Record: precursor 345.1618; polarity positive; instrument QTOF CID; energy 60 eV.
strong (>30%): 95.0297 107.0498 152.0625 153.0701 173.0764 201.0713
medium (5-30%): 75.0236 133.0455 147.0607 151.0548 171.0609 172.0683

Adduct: [M+H]+
Precursor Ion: C19H22FN2O3+
Fragments: 201.0713 C13H10FO+, 173.0764 C12H10F+, 172.0683 C12H9F+, 171.0609 C12H8F+, 153.0701 C12H9+, 152.0625 C12H8+, 95.0297 C6H4F+
Formula: C19H21FN2O3
Groups: amide, secondary amine, benzene ring, morpholine, aryl fluoride
Smiles: O=C(CC1CNCCO1)NCc1ccc(Oc2ccc(F)cc2)cc1
